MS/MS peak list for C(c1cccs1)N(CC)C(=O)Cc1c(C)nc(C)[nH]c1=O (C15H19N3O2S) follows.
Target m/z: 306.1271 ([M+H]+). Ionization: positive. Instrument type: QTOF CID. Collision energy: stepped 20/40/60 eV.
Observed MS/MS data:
(165.0666, 45)[C8H9N2O2+] (142.0692, 9)[C7H12NS+] (137.0714, 12)[C7H9N2O+] (99.0067, 5) (97.0108, 100)[C5H5S+] (96.0445, 22)[C5H6NO+]
